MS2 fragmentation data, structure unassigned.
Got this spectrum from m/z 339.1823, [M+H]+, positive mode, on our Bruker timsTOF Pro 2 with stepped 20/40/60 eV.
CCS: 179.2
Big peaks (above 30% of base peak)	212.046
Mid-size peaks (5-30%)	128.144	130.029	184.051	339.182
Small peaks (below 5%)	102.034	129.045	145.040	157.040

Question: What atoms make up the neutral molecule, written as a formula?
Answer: C19H22N4O2
Question: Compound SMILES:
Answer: CC1(C)CCCN(C(=O)c2c[nH]n3c2nc(=O)c2ccccc23)CC1
